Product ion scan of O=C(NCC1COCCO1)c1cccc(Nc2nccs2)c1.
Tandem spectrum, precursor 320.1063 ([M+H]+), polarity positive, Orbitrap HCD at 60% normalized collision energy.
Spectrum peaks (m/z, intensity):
[57.033,26]
[104.049,22]
[131.060,624]
[134.006,63]
[148.022,112]
[152.016,28]
[174.025,107]
[175.032,999]
[193.043,80]
[203.028,105]
